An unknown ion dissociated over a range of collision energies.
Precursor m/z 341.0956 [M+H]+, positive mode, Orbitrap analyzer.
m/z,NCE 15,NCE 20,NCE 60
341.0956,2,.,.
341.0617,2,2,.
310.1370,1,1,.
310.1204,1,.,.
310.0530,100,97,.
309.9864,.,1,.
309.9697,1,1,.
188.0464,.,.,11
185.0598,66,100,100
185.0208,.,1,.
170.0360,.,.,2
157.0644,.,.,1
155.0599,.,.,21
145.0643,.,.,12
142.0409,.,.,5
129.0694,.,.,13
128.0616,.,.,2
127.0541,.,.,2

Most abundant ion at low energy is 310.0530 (C17H12NO3S+); at high energy it is 185.0598 (C12H9O2+).
Determine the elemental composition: C18H16N2O3S
Structural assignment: O(C)c1cc2ccccc2cc1C(=O)Nc1sccc1C(=O)NC
